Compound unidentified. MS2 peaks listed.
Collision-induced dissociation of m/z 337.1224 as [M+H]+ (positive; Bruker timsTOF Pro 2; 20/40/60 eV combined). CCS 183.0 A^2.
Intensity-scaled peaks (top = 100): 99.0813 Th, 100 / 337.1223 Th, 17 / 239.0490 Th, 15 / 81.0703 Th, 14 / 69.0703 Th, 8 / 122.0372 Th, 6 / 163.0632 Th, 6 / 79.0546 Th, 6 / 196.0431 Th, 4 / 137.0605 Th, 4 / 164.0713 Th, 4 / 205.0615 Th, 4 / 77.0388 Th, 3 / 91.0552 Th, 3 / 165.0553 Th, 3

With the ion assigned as [M+H]+, the free molecule has mass 337.1224 - 1.0073 = 336.1151.
Even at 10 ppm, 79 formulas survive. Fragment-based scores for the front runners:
C15H18FN4O2P -0.1 ppm, 100%
C9H20N8O2S2 +0.2 ppm, 100%
C14H14F2N6O2 +1.5 ppm, 100%
C16H20N2O4S +2.2 ppm, 100%
C11H21ClN6O2S +4.8 ppm, 100%
The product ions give C16H20N2O4S and C9H20N8O2S2 the same support; formula: C16H20N2O4S (+2.2 ppm, RDBE 8).
Proposed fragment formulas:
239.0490 C10H11N2O3S+, loss of C6H10O
137.0605 C8H9O2+, loss of C8H12N2O2S
122.0372 C7H6O2+, loss of C9H15N2O2S
99.0813 C6H11O+, loss of C10H10N2O3S
81.0703 C6H9+, loss of C10H12N2O4S
79.0546 C6H7+, loss of C10H14N2O4S
69.0703 C5H9+, loss of C11H12N2O4S
Verdict: COc1cc(OC)cc(-c2nnc(SCC3CCOCC3)o2)c1 (formula C16H20N2O4S).
